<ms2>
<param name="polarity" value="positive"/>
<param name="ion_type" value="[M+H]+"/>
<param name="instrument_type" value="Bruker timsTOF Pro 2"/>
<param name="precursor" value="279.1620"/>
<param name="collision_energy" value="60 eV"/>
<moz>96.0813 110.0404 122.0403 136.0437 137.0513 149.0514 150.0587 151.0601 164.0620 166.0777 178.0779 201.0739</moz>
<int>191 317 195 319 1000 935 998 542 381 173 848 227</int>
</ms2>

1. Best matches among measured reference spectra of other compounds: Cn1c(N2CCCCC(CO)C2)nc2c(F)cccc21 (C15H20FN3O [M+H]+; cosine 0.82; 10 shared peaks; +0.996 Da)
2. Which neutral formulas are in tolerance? C14H19FN4O (+1.6 ppm), C11H20F2N4O2 (-2.5 ppm), C14H22N4S (-6.5 ppm); 14 CHNOPSFCl formulas within 10 ppm
3. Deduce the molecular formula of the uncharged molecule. C14H19FN4O
4. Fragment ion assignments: 178.0779 C9H9FN3+; 164.0620 C8H7FN3+; 150.0587 C8H7FN2+; 149.0514 C8H6FN2+; 137.0513 C7H6FN2+
5. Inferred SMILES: Cn1c(N2CCC(O)(CN)CC2)nc2ccc(F)cc21
